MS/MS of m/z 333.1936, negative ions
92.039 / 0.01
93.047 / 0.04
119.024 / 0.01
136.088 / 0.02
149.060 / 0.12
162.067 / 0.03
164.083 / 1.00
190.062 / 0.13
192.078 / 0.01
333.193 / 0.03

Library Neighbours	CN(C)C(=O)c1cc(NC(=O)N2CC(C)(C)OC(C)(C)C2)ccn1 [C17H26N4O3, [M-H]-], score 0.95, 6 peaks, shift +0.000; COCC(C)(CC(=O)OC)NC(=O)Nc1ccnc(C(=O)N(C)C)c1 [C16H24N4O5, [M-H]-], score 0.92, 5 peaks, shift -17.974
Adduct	[M-H]-
Formula	C17H26N4O3
Fragments	190.062 C9H8N3O2-, 164.083 C8H10N3O-, 93.047 C5H5N2-
Rdbe	7
Smiles	c1(NC(=O)N2CCOCC2CC(C)C)ccnc(C(=O)N(C)C)c1
Instrument	Bruker timsTOF Pro 2
Collision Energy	40 eV
Ccs	190.2
